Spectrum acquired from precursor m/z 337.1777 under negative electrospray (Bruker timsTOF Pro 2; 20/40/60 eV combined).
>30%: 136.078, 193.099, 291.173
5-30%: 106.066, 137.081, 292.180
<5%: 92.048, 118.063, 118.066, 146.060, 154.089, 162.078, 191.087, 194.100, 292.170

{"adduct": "[M+HCOO]-", "formula": "C16H24N2O3", "smiles": "CC(C)CCC(=O)NCC(=O)Nc1ccc(CCO)cc1"}
